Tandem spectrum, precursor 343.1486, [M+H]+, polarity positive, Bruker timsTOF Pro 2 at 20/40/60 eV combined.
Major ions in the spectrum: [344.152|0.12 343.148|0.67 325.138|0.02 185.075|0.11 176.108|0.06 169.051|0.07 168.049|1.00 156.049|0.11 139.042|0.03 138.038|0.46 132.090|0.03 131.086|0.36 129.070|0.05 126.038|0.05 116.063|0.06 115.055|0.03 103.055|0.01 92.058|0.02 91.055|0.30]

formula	C19H22N2O2S
name	2-phenyl-N-(2-{4H,6H,7H-pyrano[4,3-d][1,3]thiazol-2-yl}ethyl)pent-4-enamide
smiles	C=CCC(C(=O)NCCc1nc2c(s1)COCC2)c1ccccc1
